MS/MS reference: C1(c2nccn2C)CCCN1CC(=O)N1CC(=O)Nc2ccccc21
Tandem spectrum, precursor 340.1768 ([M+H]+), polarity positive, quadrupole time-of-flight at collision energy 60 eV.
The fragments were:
ABUNDANT (>30%): [82.066]
LESS ABUNDANT (5-30%): [80.050 84.082 105.058 110.061 119.061 133.053 133.077 135.092 147.056 161.071]
LOW ABUNDANCE (<5%): [67.042 92.050 104.050 106.065 123.092 132.068 201.102]
CCS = 180.3
